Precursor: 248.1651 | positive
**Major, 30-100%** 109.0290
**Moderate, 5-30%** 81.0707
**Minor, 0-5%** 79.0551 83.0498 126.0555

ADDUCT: [M+H-H2O]+
FORMULA: C15H23NO3
FRAGMENTS: 109.0290 C6H5O2+; 81.0707 C6H9+
SMILES: Cc1occc1C(=O)NCC(C)(O)C1CCCCC1
INSTRUMENT: Bruker timsTOF Pro 2
COLLISION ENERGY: 40 eV
CCS: 158.8
